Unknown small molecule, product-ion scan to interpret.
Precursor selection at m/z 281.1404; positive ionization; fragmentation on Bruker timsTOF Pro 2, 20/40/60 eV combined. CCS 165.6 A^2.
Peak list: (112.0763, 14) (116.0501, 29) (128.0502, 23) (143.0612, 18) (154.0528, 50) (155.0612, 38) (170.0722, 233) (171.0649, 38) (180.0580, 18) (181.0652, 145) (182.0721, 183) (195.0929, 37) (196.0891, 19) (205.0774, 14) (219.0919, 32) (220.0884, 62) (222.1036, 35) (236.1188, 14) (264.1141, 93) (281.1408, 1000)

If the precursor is [M+H]+, then M = 281.1404 - 1.0073 = 280.1331 Da.
Tolerance 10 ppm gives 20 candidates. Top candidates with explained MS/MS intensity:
C16H16N4O +2.5 ppm, 97%
C8H17F5N4O +3.1 ppm, 44%
C8H20N6O3S +4.9 ppm, 97%
C11H16F4N4 +7.2 ppm, 31%
C9H13FN10 +8.0 ppm, 74%
Tied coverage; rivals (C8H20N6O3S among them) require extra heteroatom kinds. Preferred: C16H16N4O, +2.5 ppm, RDBE 11.
Fragment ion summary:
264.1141 C16H14N3O+, loss of ammonia (H3N)
220.0884 C14H10N3+, loss of C2H7NO
195.0929 C13H11N2+, loss of C3H6N2O
182.0721 C11H8N3+, loss of C5H9NO
170.0722 C10H8N3+, loss of C6H9NO
155.0612 C10H7N2+, loss of C6H10N2O
154.0528 C10H6N2+, loss of C6H11N2O
Q: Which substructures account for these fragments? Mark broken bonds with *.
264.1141 *C(=O)CC1CCN(c2c(C#N)cnc3ccccc23)C1
220.0884 *C1CCN(c2c(C#N)cnc3ccccc23)C1
195.0929 *c1cnc2ccccc2c1N1CCC(*)C1
170.0722 *N(*)c1c(C#N)cnc2ccccc12
Pretty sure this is 2-[1-(3-cyanoquinolin-4-yl)pyrrolidin-3-yl]acetamide, C16H16N4O, SMILES N#Cc1cnc2ccccc2c1N1CCC(CC(N)=O)C1.
